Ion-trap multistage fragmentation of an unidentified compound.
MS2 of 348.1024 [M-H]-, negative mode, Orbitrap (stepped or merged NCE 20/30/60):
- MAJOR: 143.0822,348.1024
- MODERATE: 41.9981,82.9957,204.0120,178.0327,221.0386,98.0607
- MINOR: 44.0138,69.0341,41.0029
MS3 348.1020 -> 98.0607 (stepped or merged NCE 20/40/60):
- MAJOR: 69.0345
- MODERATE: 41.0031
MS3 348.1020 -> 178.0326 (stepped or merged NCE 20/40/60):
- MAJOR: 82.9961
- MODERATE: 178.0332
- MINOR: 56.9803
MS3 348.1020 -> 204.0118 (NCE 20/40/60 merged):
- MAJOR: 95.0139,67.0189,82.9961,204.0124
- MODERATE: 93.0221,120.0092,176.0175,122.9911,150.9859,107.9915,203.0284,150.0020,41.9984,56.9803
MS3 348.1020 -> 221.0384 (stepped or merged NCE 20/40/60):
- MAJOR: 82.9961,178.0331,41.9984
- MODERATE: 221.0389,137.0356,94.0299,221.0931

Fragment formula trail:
C16H18N3O4S- -(C11H10N2O3S)-> C5H8NO-
C16H18N3O4S- -(C7H10N2O3)-> C9H8NOS-
C16H18N3O4S- -(C6H12N2O2)-> C10H6NO2S-
C16H18N3O4S- -(C6H9NO2)-> C10H9N2O2S-
1. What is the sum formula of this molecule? C16H19N3O4S
2. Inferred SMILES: Cc1oc(-c2cccs2)nc1CC(=O)N1CCC(O)(C(N)=O)CC1
